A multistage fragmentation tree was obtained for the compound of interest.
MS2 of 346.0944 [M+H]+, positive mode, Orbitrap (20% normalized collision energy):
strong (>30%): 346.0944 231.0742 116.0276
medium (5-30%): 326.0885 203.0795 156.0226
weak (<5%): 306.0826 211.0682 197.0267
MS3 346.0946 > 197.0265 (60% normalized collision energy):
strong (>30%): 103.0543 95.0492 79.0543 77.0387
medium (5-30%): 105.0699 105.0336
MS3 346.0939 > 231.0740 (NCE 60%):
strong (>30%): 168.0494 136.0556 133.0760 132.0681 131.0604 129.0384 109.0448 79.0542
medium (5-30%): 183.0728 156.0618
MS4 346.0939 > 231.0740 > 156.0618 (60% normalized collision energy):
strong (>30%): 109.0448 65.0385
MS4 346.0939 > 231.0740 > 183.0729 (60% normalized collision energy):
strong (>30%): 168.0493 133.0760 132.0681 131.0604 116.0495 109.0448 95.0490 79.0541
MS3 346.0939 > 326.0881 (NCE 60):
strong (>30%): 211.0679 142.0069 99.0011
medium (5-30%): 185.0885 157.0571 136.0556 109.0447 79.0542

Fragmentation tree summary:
C13H15F3N5OS+ -(C3H5N3S)-> C10H10F3N2O+ -(C2H2FNO)-> C8H8F2N+
C13H15F3N5OS+ -(C3H5N3S)-> C10H10F3N2O+ -(CHFO)-> C9H9F2N2+
C13H15F3N5OS+ -(FH)-> C13H14F2N5OS+
Formula: C13H14F3N5OS
Smiles: Cc1nnc(NC(=O)Cn2nc(C(F)(F)F)c3c2CCCC3)s1
